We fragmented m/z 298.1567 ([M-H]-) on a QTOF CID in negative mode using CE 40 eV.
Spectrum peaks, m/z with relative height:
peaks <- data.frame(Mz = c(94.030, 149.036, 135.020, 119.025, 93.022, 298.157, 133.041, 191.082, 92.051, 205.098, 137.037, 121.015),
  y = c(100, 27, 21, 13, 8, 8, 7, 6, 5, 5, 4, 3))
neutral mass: 299.1634
precursor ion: C17H20N3O2-
formula: C17H21N3O2
rdbe: 9
name: 6-hydroxy-N-[3-methyl-2-(phenylamino)butyl]pyridine-3-carboxamide
smiles: CC(C)C(CNC(=O)c1ccc(O)nc1)Nc1ccccc1
